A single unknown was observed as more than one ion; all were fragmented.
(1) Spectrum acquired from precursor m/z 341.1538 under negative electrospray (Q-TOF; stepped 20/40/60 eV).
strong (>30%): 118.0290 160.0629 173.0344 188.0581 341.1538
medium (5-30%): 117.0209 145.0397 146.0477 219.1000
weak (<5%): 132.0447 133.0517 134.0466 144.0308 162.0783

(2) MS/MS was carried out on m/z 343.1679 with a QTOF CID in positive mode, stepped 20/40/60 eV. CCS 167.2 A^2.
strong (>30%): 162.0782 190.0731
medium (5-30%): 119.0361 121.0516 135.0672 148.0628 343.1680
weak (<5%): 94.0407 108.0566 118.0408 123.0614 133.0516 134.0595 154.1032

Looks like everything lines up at 342.1611 from 341.1538 as [M-H]-; 342.1606 from 343.1679 as [M+H]+ neutral.
{"formula": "C17H19FN6O", "fragments": "from the [M+H]+ precursor, 190.0731 C8H8N5O+", "smiles": "CN(CCc1ccc(F)cc1)C(=O)CN(C)c1ncnc2nc[nH]c12"}
